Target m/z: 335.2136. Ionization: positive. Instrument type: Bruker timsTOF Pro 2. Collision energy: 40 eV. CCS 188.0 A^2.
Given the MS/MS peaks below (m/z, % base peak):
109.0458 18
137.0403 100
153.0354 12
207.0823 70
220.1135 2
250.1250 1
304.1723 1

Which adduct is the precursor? [M+H]+. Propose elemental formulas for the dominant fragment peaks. 207.0823 C12H12FO2+; 153.0354 C8H6FO2+; 137.0403 C8H6FO+; 109.0458 C7H6F+. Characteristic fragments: 109.0458 = fluorobenzyl. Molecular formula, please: C19H27FN2O2. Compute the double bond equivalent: 7. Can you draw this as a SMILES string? CNCC1CCCN(C(=O)c2ccc(F)c(COCC3CC3)c2)C1.
